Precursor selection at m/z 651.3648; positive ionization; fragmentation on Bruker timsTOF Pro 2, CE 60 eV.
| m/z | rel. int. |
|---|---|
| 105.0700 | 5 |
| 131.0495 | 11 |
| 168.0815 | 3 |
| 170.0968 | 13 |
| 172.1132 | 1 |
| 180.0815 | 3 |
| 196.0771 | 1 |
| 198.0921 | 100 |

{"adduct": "[2M+H]+", "neutral_mass": "325.1790", "fragments": "198.0921 C13H12NO+; 170.0968 C12H12N+; 105.0700 C8H9+", "formula": "C19H23N3O2", "rdbe": "10", "smiles": "CC1NC(=O)CCC1NC(=O)c1cccn1CCc1ccccc1", "name": "N-(2-methyl-6-oxopiperidin-3-yl)-1-(2-phenylethyl)-1H-pyrrole-2-carboxamide"}
